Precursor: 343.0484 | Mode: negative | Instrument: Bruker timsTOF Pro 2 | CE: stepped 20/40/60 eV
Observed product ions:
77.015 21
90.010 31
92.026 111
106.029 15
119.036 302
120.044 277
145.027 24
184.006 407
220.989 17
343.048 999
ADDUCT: [M-H]-
NEUTRAL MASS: 344.0555
PRECURSOR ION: C13H10F3N4O2S-
FRAGMENTS: 119.036 C5H3N4-; 90.010 C4N3-
FORMULA: C13H11F3N4O2S
RDBE: 9
GROUPS: nitrile; sulfonamide; benzene ring; pyrazole; trifluoromethyl
SMILES: Cn1cc(C#N)c(NS(=O)(=O)Cc2ccccc2C(F)(F)F)n1
